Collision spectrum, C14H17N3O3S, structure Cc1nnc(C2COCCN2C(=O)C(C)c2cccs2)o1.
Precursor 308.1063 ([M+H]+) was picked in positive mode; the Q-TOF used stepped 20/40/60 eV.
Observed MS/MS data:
111.027:100[C6H7S+] 86.061:52[C4H8NO+] 170.092:21[C7H12N3O2+] 85.040:11[C3H5N2O+] 77.039:11 113.023:7 139.023:6[C7H7OS+] 168.995:4 67.054:4 169.999:4 78.047:3 197.027:2
CCS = 167.1
